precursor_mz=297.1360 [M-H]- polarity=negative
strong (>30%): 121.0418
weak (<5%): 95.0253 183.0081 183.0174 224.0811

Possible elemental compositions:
C8H20ClFN8O (0.0 ppm), C16H18N4O2 (+1.0 ppm), C13H22ClF3N2 (+3.1 ppm), C15H23ClN2O2 (-5.1 ppm); 27 CHNOPSFCl formulas within 10 ppm
What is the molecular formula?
C16H18N4O2
Identify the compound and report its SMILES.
CN(C)c1ccc(C(=O)N2CCc3nc[nH]c(=O)c3C2)cc1
Instrument:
Bruker timsTOF Pro 2
Energy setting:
60 eV
CCS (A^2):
179.6
